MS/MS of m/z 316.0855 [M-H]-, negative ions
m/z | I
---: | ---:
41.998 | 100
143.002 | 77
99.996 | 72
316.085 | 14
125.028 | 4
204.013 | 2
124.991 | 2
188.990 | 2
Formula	C16H16ClN3O2
Fragments	143.002 C5H4ClN2O-, 99.996 C4H3ClN-, 41.998 CNO-
Diagnostic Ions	41.998 = cyanate
Name	rac-4-chloro-N-[(2R,3S)-6-oxo-2-phenylpiperidin-3-yl]-1H-pyrrole-2-carboxamide
Smiles	O=C1CCC(NC(=O)c2cc(Cl)c[nH]2)C(c2ccccc2)N1
Instrument	Orbitrap ID-X, MSn scans merged into one pseudo-MS2
Collision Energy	merged NCE 20/30/40/60
